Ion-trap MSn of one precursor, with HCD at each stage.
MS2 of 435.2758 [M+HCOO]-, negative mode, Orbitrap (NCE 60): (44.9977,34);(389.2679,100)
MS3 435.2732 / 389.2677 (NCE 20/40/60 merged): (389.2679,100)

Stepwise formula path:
C25H39O6-, minus CH2O2 gives C24H37O4-
formula	C24H38O4
class	Lipids and lipid-like molecules > Steroids and steroid derivatives > Bile acids, alcohols and derivatives
smiles	CC(CCC(=O)O)C1CCC2C3C(=O)CC4CC(O)CCC4(C)C3CCC12C
name	3a,7k-chenodeoxy-cholic-acid
